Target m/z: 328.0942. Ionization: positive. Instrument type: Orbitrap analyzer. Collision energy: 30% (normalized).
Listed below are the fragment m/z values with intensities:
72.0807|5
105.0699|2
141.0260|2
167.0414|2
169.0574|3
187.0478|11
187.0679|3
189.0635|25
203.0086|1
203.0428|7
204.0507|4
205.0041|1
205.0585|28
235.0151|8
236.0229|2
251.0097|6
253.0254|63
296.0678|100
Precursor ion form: [M+H]+
Which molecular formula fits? C11H16F3N3O3S
Annotated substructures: methoxy; sulfonamide; pyridine; trifluoromethyl
Molecular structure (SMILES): FC(F)(F)c1ccc(S(=O)(=O)NCC)c(NCCOC)n1
